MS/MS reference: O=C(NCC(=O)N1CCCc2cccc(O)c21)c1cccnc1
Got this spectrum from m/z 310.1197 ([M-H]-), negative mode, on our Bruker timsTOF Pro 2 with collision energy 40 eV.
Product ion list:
{"mzs": [148.077,117.046,161.036,120.045,133.041,146.061], "intensities": [100,48,46,25,7,5], "label": ["C9H10NO-","C7H5N2-","C8H5N2O2-","C7H6NO-","C7H5N2O-","C9H8NO-"]}
Ion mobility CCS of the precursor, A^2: 172.8
